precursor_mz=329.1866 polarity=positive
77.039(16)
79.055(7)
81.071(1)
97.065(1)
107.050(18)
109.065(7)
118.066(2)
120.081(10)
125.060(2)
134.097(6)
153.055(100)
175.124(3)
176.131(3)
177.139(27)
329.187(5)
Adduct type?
[M+H]+
What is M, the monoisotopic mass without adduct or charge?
328.1787
Suggest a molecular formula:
C19H24N2O3
Characteristic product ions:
77.039 = phenyl
In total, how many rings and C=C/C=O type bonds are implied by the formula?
9
Write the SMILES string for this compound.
Cc1cc(C(C)N2CCN(c3ccccc3)C(C)C2)oc1C(=O)O
Instrument:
Bruker timsTOF Pro 2
CE:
20/40/60 eV combined
CCS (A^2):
176.3
